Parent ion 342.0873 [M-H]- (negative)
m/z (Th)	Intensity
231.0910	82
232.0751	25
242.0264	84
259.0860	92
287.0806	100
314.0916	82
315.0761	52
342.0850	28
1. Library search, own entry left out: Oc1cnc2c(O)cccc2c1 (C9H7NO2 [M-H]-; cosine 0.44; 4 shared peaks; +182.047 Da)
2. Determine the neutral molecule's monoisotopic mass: 343.0957
3. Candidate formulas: C12H23ClNO6P (-1.7 ppm), C14H24Cl2FNOS (+1.8 ppm), C13H18FN5OS2 (+2.6 ppm), C20H13N3O3 (-3.2 ppm), C14H18ClF4NO2 (-4.8 ppm); 41 CHNOPSFCl formulas within 5 ppm
4. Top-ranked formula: C20H13N3O3
5. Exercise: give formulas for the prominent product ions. 314.0916 C19H12N3O2-
6. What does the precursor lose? CO (carbon monoxide) to 314.0916
7. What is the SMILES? Cc1ccc(-c2cc(-c3ccco3)c3c(n2)oc2c(=O)nc[nH]c23)cc1
8. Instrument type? Orbitrap ID-X
9. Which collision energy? NCE 45%
